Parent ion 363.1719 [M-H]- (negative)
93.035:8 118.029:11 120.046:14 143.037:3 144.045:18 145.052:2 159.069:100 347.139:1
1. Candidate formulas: C22H24N2O3 (+1.3 ppm), C17H24F4N2O2 (+4.9 ppm), C17H30F2N2S2 (-7.3 ppm), C20H23F3N2O (+8.0 ppm), C14H25FN4O6 (+9.2 ppm); 62 CHNOPSFCl formulas within 10 ppm
2. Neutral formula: C22H24N2O3
3. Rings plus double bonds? 12
4. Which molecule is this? N-{[2-(cyclopropylmethoxy)phenyl]methyl}-3,3-dimethyl-2-oxo-2,3-dihydro-1H-indole-6-carboxamide
5. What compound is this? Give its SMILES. CC1(C)C(=O)Nc2cc(C(=O)NCc3ccccc3OCC3CC3)ccc21
6. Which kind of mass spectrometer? Bruker timsTOF Pro 2
7. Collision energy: 60 eV
8. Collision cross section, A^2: 196.2
